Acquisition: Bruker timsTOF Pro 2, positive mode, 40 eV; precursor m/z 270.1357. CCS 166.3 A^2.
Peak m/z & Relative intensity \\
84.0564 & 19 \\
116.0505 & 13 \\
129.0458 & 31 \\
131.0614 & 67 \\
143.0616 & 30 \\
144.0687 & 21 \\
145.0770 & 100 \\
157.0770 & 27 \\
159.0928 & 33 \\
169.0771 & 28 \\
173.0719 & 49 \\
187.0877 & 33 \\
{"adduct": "[M+H]+", "formula": "C14H15N5O", "precursor_ion": "C14H16N5O+", "smiles": "C1COC(c2nncn2C)CN1c1ccc(C#N)cc1"}
